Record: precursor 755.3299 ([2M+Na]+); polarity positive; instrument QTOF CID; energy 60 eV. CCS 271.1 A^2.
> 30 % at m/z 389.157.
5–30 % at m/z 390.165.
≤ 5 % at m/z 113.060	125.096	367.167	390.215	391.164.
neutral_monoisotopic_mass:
366.1692
Formula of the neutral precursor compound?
C20H22N4O3
Structure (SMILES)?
O=C(CCN1C(=O)COc2ccccc21)Nc1ccc(N2CCCC2)nc1
